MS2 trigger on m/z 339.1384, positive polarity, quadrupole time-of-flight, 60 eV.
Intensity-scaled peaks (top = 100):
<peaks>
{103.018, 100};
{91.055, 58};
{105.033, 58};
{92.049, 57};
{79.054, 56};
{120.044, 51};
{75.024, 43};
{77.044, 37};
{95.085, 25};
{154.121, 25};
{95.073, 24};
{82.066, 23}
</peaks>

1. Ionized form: [M+H]+
2. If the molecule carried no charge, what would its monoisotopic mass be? 338.1300
3. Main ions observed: 105.033 C7H5O+, 103.018 C7H3O+, 91.055 C7H7+
4. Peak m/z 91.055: C7H7+
5. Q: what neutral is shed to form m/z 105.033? C9H18N2O3S
6. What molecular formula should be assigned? C16H22N2O4S
7. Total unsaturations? 7
8. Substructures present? amide, sulfonamide, benzene ring, pyrrolidine
9. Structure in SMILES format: NC(=O)c1cccc(S(=O)(=O)N2CCC(C3CCOCC3)C2)c1
